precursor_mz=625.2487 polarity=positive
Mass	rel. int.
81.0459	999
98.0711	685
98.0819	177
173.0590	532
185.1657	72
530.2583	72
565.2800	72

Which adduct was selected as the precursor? [2M+H]+. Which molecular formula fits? C14H15F3N4O. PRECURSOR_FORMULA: C28H31F6N8O2+. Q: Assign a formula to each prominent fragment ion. 98.0711 C4H8N3+. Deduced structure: Cc1cc(C(F)(F)F)ccc1CNC(=O)NCc1cc[nH]n1. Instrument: Bruker timsTOF Pro 2. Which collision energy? 60 eV. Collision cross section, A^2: 214.4.
